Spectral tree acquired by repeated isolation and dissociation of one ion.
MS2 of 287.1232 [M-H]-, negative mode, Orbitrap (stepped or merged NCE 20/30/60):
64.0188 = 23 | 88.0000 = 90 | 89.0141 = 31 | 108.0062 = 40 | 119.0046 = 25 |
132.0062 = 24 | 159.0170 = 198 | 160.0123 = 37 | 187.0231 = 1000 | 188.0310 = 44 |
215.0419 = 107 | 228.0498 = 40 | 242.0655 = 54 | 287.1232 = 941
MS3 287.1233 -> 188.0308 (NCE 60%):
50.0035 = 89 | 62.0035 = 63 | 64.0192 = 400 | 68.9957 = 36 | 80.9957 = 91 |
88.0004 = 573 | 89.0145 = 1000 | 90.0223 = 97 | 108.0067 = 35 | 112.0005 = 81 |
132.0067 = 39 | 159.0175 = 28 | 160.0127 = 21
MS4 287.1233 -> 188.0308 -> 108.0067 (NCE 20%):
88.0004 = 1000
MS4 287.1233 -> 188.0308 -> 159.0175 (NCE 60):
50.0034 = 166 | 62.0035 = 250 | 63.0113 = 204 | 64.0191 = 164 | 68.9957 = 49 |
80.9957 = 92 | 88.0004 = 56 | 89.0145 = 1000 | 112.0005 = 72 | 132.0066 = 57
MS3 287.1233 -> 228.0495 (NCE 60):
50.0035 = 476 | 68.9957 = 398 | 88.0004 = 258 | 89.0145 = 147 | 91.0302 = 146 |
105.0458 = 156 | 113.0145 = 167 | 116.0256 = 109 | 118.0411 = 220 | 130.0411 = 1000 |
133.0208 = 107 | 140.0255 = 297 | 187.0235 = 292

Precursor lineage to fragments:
C11H14F3N6- -(C3H9N)-> C8H5F3N5-
Question: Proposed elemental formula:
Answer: C11H15F3N6
Question: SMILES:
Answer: CCN(C)CCNc1ccc2nnc(C(F)(F)F)n2n1
